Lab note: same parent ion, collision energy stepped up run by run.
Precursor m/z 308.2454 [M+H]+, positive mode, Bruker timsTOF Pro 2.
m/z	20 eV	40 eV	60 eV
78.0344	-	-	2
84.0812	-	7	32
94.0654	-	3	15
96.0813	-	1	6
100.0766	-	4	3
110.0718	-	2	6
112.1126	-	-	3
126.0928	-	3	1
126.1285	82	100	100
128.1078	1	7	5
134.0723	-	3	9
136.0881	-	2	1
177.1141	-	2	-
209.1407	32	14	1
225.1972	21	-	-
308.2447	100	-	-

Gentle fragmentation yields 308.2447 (C16H30N5O+) as the main ion, while stronger fragmentation makes 126.1285 (C8H16N+) the main ion.
formula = C16H29N5O
smiles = COC1CC(c2nc(C)n[nH]2)N(CCN2CCC(C)CC2)C1
